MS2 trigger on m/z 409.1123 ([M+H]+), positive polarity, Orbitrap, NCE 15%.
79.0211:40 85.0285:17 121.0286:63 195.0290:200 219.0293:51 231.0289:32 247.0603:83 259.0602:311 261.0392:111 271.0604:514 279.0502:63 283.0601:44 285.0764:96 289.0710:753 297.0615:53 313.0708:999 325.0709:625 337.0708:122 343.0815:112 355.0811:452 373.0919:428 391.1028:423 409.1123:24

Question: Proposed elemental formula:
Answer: C19H20O10
Question: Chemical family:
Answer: Organic oxygen compounds > Organooxygen compounds > Carbohydrates and carbohydrate conjugates
Question: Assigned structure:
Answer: OC1C(c2c(O)cc(O)c(C(=O)c3ccc(O)cc3)c2O)OC(CO)C(O)C1O
Question: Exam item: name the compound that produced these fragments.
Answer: Iriflophenone 3-C-glucoside
Question: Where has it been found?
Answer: Aquilaria sinensis
